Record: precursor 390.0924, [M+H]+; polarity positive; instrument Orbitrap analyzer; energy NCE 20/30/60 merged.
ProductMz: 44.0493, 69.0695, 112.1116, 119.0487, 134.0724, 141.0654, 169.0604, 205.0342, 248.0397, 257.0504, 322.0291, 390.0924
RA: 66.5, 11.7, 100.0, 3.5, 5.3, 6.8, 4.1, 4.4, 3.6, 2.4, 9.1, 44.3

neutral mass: 389.0852
formula: C16H24INO2
precursor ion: C16H25INO2+
smiles: Cc1ccc(OCCOCCNC2CCCC2)c(I)c1
name: N-cyclopentyl-N-{2-[2-(2-iodo-4-methylphenoxy)ethoxy]ethyl}amine
